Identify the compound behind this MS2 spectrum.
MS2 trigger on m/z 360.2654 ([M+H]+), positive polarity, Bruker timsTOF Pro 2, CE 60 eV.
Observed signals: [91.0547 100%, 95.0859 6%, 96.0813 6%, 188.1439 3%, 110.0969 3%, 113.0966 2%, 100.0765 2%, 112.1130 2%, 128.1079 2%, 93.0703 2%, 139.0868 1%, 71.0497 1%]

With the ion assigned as [M+H]+, the free molecule has mass 360.2654 - 1.0073 = 359.2581.
Accurate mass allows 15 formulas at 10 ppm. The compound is C21H33N3O2 (+2.4 ppm, 7 rings plus double bonds).
Product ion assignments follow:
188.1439 C13H18N+, loss of C8H16N2O2
96.0813 C6H10N+, loss of C15H24N2O2
95.0859 C7H11+, loss of C14H23N3O2
91.0547 C7H7+, loss of C14H27N3O2; benzyl/tropylium
Likely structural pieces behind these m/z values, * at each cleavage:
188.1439 *CC1CCN(Cc2ccccc2)CC1
91.0547 *Cc1ccccc1
Compound: N-[(1-benzylpiperidin-4-yl)methyl]-2-ethyl-2-(hydroxymethyl)pyrrolidine-1-carboxamide. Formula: C21H33N3O2. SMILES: CCC1(CO)CCCN1C(=O)NCC1CCN(Cc2ccccc2)CC1.
